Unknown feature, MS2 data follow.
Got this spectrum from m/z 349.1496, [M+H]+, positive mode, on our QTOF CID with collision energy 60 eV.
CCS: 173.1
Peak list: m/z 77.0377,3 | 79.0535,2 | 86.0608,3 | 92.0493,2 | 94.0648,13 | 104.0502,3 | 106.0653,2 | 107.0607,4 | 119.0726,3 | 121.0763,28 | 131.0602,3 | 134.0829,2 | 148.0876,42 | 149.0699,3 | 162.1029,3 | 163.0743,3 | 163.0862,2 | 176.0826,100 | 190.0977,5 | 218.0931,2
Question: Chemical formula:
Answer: C16H20N4O5
Question: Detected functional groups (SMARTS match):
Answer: carboxylic acid; amide; phenol; morpholine; pyrazole; pyrimidine
Question: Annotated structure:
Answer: Cc1nc2cc(O)nn2c(C)c1CCC(=O)N1CCOC(C(=O)O)C1
